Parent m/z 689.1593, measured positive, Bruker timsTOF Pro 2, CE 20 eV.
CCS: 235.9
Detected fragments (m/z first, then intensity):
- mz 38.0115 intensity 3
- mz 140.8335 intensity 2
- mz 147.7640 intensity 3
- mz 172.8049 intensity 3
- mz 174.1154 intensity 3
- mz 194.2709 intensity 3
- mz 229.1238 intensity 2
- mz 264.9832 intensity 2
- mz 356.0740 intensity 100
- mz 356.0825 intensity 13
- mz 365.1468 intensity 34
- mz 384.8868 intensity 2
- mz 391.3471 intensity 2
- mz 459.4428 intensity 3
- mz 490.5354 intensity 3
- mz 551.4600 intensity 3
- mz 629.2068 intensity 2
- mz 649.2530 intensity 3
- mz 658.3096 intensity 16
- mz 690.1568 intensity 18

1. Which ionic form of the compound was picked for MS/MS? [2M+Na]+
2. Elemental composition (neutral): C14H17F2NO4S
3. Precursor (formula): C28H34F4N2NaO8S2+
4. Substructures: alcohol; sulfonamide; benzene ring; piperidine
5. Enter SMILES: O=S(=O)(c1cccc2c1OCC2)N1CCC(F)(F)C(CO)C1
